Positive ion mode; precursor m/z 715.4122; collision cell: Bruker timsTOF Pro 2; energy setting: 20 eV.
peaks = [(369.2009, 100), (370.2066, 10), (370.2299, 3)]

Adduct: [2M+Na]+
Formula: C17H26N6O2
Precursor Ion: C34H52N12NaO4+
